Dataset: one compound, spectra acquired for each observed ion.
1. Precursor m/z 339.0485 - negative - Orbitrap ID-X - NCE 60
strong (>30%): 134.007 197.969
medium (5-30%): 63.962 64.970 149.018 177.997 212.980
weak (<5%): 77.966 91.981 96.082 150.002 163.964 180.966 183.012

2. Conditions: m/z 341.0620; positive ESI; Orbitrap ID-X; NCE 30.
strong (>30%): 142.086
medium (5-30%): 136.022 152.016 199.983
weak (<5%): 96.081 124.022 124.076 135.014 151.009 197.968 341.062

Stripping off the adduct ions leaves 340.0558 from 339.0485 as [M-H]-, 340.0547 from 341.0620 as [M+H]+.
Q: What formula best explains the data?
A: C14H16N2O4S2
Q: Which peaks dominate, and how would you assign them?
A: from the [M-H]- precursor, 212.980 C7H5N2O2S2-, 197.969 C7H4NO2S2-, 134.007 C7H4NS-, 64.970 HO2S-, 63.962 O2S-
Q: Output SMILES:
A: CCC1C(C(=O)O)CCN1S(=O)(=O)c1cnc2ccsc2c1
